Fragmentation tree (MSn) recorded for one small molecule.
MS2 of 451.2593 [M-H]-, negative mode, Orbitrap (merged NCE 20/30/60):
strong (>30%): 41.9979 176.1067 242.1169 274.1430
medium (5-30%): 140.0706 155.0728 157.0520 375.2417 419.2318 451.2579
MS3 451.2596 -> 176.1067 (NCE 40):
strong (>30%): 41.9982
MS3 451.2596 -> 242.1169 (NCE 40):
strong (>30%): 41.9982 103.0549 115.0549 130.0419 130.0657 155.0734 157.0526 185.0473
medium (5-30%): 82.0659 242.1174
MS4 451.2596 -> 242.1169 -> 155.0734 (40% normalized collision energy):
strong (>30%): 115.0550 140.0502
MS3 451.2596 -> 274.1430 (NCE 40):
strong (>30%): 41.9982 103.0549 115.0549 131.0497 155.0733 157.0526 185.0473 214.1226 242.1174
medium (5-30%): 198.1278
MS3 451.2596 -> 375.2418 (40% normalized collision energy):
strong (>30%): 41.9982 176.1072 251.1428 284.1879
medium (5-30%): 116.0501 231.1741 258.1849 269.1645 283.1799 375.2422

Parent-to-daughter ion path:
C27H35N2O4- -(C12H19NO2)-> C15H16NO2-
C27H35N2O4- -(C11H15NO)-> C16H20NO3-
Formula:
C27H36N2O4
Which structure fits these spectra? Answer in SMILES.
COC(=O)C(CC(C)C)NC(=O)C(Cc1ccccc1)NC(=O)c1ccc(C(C)(C)C)cc1
